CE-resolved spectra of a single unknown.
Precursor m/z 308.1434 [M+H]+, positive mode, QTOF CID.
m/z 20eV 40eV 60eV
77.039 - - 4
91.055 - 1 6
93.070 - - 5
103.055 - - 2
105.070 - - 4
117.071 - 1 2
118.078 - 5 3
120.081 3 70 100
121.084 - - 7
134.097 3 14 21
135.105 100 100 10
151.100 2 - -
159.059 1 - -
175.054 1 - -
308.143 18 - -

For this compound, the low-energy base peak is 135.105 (C9H13N+) and the high-energy base peak is 120.081 (C8H10N+).
1. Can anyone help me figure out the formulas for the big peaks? 135.105 C9H13N+; 134.097 C9H12N+; 120.081 C8H10N+
2. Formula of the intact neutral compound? C15H21N3O2S
3. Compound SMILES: S(=O)(=O)(c1cn(CC)c(C)n1)N(C)c1cc(C)ccc1C
